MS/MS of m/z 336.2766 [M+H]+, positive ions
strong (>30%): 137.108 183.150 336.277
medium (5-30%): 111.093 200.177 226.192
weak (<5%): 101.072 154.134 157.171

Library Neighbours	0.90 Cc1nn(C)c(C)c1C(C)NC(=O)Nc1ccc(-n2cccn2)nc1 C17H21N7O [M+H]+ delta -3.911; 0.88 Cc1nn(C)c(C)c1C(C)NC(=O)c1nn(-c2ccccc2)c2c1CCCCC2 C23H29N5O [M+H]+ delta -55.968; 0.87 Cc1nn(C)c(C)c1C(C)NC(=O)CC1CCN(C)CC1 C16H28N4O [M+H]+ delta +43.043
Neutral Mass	335.2685
Candidate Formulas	C15H34FN5O2 (-1.0 ppm), C18H33N5O (+2.4 ppm), C16H38N3O2P (-2.5 ppm), C17H38ClN3O (-3.0 ppm), C17H37NO5 (+6.4 ppm); 6 CHNOPSFCl formulas within 10 ppm
Formula	C18H33N5O
Groups	tertiary amine; urea; piperidine; pyrazole
Smiles	C(CNC(=O)NC(C)c1c(C)nn(C)c1C)CN1CCC(C)CC1
Instrument	Bruker timsTOF Pro 2
Collision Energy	20 eV
Ccs	183.0
